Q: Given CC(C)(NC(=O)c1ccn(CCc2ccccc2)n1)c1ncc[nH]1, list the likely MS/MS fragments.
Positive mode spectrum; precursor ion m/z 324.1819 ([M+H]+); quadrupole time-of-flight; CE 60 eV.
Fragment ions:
Peak|m/z|Rel. Int.
1|69.045|30
2|77.038|5
3|79.054|8
4|81.044|3
5|95.024|2
6|103.054|9
7|105.070|67
8|109.076|100
9|131.049|2
10|199.086|2
